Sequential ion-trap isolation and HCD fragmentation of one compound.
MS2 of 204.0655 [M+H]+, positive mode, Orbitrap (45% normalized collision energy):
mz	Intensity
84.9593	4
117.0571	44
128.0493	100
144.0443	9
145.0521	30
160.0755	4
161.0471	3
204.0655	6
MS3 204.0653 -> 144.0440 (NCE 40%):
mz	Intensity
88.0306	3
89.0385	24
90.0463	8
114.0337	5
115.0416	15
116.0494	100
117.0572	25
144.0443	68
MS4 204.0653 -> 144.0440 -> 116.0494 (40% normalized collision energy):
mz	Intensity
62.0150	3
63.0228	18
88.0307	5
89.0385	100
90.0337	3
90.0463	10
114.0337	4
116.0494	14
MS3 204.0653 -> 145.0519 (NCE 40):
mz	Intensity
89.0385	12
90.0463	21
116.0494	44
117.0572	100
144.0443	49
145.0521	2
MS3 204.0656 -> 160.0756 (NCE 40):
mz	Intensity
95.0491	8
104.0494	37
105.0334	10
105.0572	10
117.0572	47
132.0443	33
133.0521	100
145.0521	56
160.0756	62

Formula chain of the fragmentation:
C11H10NO3+ -(C2H4O2)-> C9H6NO+ -(CO)-> C8H6N+
C11H10NO3+ -(C2H3O2)-> C9H7NO+
C11H10NO3+ -(CO2)-> C10H10NO+
Formula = C11H9NO3
Smiles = COc1cnc2ccccc2c1C(=O)O
